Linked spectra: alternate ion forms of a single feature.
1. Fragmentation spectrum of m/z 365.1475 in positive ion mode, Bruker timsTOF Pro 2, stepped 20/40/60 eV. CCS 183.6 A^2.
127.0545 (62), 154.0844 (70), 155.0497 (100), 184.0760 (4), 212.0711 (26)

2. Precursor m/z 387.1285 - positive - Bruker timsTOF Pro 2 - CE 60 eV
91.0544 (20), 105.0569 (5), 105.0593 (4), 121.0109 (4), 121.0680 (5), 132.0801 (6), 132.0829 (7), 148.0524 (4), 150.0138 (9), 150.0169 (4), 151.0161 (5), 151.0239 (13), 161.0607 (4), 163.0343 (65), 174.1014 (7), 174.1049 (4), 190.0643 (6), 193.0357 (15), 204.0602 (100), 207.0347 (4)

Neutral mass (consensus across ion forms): 364.1402 from 365.1475 as [M+H]+, 364.1393 from 387.1285 as [M+Na]+
{"formula": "C19H19F3N2O2", "fragments": "from the [M+H]+ precursor, 212.0711 C13H10NO2+; 184.0760 C12H10NO+; 155.0497 C11H7O+; 154.0844 C6H11F3N+; 127.0545 C10H7+", "smiles": "C(=O)(NCC(=O)N1CCCC(C(F)(F)F)C1)c1ccc2ccccc2c1"}
